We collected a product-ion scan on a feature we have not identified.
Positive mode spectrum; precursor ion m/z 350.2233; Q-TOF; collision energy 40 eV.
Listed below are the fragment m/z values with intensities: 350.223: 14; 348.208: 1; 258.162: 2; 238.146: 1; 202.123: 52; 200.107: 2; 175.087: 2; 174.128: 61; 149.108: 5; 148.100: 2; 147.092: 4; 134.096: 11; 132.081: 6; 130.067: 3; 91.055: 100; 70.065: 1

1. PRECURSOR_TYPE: [M+H]+
2. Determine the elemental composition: C22H27N3O
3. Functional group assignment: amide, tertiary amine, benzene ring, pyridine, piperidine, pyrrolidine
4. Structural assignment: O=C(C1CCCN(Cc2ccccc2)C1)N1CCCC1c1ccncc1
